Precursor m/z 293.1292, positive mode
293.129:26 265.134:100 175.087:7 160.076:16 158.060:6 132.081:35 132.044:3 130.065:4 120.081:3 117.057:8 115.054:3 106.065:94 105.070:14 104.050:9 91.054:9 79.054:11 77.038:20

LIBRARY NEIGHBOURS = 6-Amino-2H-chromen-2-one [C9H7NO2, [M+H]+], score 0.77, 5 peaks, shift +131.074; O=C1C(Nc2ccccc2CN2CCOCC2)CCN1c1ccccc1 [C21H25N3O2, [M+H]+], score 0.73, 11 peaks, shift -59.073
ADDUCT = [M+H-CH3OH]+
NEUTRAL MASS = 324.1474
FORMULA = C19H20N2O3
PRECURSOR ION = C18H17N2O2+
FRAGMENTS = 265.134 C17H17N2O+; 160.076 C10H10NO+; 132.081 C9H10N+; 106.065 C7H8N+; 77.038 C6H5+
DIAGNOSTIC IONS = 91.054 = benzyl/tropylium; 77.038 = phenyl
GROUPS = amide; lactam; methoxy; benzene ring
SMILES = COC(C(=O)NC1CCN(c2ccccc2)C1=O)c1ccccc1
NAME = 2-methoxy-N-(2-oxo-1-phenylpyrrolidin-3-yl)-2-phenylacetamide
INSTRUMENT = Bruker timsTOF Pro 2
COLLISION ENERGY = 20/40/60 eV combined
CCS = 167.6
